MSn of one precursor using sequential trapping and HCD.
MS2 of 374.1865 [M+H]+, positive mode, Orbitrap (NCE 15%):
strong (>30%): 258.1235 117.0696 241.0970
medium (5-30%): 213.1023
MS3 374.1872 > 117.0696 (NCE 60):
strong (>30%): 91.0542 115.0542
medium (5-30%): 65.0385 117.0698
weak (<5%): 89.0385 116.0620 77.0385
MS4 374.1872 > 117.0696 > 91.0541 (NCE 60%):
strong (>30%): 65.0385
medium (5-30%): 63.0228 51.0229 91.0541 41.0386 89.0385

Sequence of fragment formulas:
C23H24N3O2+ -(C14H15N3O2)-> C9H9+ -(C2H2)-> C7H7+
FORMULA: C23H23N3O2
SMILES: O=C(CN1C(=O)C2CCCC2=Nc2ccccc21)NC1CCc2ccccc21
